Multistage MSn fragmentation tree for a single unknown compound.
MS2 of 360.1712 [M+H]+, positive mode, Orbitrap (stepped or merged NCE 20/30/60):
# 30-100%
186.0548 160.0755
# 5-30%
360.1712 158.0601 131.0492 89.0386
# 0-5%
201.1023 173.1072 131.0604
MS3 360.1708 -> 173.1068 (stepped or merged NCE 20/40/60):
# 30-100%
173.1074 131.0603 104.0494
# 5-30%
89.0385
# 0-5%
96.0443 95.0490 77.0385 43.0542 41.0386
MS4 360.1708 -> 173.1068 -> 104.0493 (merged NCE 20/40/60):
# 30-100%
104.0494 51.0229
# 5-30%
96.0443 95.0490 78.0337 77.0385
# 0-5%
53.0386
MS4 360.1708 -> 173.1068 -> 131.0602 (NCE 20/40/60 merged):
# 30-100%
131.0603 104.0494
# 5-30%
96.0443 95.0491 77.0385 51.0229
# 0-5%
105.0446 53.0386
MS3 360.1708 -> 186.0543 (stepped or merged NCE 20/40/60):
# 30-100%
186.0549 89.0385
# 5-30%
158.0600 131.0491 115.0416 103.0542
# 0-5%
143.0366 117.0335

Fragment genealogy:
C22H22N3O2+ -(C11H9NO2)-> C11H13N2+ -(C3H6)-> C8H7N2+
C22H22N3O2+ -(C11H14N2)-> C11H8NO2+
FORMULA	C22H21N3O2
SMILES	CC(C)n1ccc2c(NC(=O)c3cn(C)c(=O)c4ccccc34)cccc21
